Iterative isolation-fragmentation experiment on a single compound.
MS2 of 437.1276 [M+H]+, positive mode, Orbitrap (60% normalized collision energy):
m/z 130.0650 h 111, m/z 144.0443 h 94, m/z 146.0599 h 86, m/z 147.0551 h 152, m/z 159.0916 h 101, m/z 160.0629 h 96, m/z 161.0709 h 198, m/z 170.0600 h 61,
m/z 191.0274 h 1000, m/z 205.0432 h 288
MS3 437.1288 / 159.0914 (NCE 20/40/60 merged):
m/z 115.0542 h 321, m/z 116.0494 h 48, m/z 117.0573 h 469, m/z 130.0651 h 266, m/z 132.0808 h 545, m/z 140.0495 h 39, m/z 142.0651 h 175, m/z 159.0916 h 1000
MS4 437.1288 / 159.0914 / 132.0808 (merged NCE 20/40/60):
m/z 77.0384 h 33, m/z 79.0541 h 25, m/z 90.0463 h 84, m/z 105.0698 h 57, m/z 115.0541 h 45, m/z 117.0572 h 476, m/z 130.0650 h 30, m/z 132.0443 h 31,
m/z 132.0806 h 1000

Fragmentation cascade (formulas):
C22H21N4O4S+, minus C12H10N2O4S gives C10H11N2+, minus CHN gives C9H10N+
Formula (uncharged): C22H20N4O4S. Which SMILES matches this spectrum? c1(CC(NC(=O)CCSc2nc(=O)c3ccccc3[nH]2)C(=O)O)c[nH]c2ccccc12. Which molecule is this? rac-(2S)-3-(1H-indol-3-yl)-2-[3-[(4-oxo-3H-quinazolin-2-yl)sulfanyl]propanoylamino]propanoic acid.
